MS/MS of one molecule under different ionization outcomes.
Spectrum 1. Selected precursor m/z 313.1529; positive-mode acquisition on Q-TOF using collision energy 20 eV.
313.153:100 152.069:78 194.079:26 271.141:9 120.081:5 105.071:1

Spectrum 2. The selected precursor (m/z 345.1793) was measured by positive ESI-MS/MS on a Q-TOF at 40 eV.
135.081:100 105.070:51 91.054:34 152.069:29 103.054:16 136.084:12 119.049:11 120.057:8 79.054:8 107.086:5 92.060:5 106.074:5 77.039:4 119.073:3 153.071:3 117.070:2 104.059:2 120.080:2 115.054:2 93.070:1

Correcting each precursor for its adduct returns 344.1718 from 313.1529 as [M+H-CH3OH]+, 344.1720 from 345.1793 as [M+H]+.
formula	C17H23F3N2O2
fragments	from the [M+H-CH3OH]+ precursor, 271.141 C14H18F3N2+, 194.079 C8H11F3NO+, 152.069 C6H9F3N+, 120.081 C8H10N+
smiles	COCc1ccc(CNC2CCC(C(F)(F)F)N(C(C)=O)C2)cc1
